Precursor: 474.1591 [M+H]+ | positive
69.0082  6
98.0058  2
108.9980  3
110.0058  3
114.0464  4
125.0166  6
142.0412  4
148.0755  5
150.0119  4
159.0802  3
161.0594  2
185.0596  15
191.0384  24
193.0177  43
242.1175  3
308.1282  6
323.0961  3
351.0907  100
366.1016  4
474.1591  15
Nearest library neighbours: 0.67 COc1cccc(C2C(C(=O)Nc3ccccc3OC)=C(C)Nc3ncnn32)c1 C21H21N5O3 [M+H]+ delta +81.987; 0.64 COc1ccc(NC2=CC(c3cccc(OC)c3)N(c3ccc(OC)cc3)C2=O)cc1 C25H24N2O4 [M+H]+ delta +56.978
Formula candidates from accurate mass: C25H23N5O3S (-0.7 ppm), C13H30ClF2N5O7S (-0.9 ppm), C14H31ClF3N5O3S2 (+2.0 ppm), C19H34Cl2FN3OS2 (+2.9 ppm), C17H30ClF2N5O2S2 (+4.4 ppm); 139 CHNOPSFCl formulas within 5 ppm
MolecularFormula: C25H23N5O3S
Deduce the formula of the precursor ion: C25H24N5O3S+
SMILES: COc1ccc(NC(=O)C2=C(C)Nc3nc(-c4cccs4)nn3C2c2ccccc2OC)cc1
Instrument: Orbitrap ID-X, MSn scans merged into one pseudo-MS2
Collision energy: merged NCE 20/30/40/60
